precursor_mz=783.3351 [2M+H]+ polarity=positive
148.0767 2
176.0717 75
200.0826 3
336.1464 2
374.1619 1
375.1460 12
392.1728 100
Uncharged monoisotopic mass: 391.1644
Q: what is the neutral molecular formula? C21H21N5O3
Assign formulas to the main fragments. 392.1728 C21H22N5O3+, 375.1460 C21H19N4O3+, 176.0717 C10H10NO2+
Predicted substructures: amide, benzene ring, pyrazole
Structural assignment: CCC(=O)Nc1cccc(C(=O)Nc2cc(C(N)=O)ccc2-n2cc(C)cn2)c1
Instrument: Bruker timsTOF Pro 2
Which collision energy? stepped 20/40/60 eV
CCS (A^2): 269.0
